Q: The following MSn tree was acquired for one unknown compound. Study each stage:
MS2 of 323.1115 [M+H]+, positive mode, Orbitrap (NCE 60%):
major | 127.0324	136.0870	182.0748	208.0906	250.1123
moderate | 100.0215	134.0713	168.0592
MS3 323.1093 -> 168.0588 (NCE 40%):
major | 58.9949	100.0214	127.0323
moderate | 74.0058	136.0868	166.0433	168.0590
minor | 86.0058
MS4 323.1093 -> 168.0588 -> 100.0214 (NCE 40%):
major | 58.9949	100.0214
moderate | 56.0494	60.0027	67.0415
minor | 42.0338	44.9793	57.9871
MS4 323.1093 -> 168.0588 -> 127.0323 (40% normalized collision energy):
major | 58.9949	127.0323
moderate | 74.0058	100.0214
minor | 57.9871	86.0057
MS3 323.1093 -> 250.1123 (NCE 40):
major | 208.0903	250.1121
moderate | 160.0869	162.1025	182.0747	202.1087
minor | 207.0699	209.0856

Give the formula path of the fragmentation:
C13H19N6S2+ -(C6H9N3S)-> C7H10N3S+ -(C2H3N)-> C5H7N2S+
Question: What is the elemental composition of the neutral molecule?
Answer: C13H18N6S2
Question: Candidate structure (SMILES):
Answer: c1(C)cc(N2CCN(c3nc(C)ns3)CC2)nc(SC)n1
